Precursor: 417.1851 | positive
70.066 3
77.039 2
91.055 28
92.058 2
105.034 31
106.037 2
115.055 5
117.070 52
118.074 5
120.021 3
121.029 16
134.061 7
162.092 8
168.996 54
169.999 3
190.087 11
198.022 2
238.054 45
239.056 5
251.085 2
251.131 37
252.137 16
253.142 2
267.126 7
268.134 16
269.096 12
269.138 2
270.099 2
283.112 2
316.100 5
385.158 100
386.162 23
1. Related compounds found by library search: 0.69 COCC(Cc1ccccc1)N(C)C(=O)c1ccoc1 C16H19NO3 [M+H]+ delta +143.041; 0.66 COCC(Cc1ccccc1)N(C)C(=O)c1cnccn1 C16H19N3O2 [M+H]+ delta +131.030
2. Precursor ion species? [M+H]+
3. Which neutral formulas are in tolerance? C9H25ClF4N10O2 (-2.0 ppm), C22H28N2O4S (+2.0 ppm), C20H30FO6P (+3.4 ppm), C12H30Cl2N10S (+6.1 ppm), C19H38Cl2OS2 (+8.9 ppm); 138 CHNOPSFCl formulas within 10 ppm
4. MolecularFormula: C22H28N2O4S
5. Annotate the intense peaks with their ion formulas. 385.158 C21H25N2O3S+; 268.134 C17H18NO2+; 238.054 C11H12NO3S+; 190.087 C11H12NO2+; 168.996 C7H5O3S+; 117.070 C9H9+; 105.034 C7H5O+; 91.055 C7H7+
6. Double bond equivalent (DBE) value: 10
7. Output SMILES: COCC(Cc1ccccc1)N(C)C(=O)c1cccc(S(=O)(=O)N2CCCC2)c1
8. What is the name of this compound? N-(1-methoxy-3-phenylpropan-2-yl)-N-methyl-3-(pyrrolidine-1-sulfonyl)benzamide
9. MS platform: Bruker timsTOF Pro 2
10. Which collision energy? 40 eV
11. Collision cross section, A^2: 194.8
